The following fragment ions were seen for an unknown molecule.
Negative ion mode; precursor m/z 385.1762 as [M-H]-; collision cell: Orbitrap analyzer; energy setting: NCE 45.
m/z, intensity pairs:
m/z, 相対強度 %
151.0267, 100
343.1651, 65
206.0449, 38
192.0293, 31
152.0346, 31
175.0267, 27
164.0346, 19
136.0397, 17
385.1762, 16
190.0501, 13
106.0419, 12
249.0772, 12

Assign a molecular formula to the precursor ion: C21H25N2O5-
Identify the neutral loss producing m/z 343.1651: C2H2O
Molecular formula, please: C21H26N2O5
Structural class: Benzoxazines / Benzoxazinones
Identify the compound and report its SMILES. COc1ccc(CC(C)(C)NCC(O)c2cc(O)cc3c2OCC(=O)N3)cc1
What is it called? Olodaterol
